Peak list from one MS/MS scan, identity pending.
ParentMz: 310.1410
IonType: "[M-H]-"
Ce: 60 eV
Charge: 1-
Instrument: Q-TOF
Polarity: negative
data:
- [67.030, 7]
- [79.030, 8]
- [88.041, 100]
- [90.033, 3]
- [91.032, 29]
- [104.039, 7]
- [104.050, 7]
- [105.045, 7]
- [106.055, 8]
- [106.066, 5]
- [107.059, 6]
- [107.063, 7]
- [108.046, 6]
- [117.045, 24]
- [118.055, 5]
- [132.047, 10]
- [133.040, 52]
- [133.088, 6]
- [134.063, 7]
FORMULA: C14H21N3O5
SMILES: n1cc(C2OCCC2C(=O)NC(C)C(=O)O)cn1CCOC
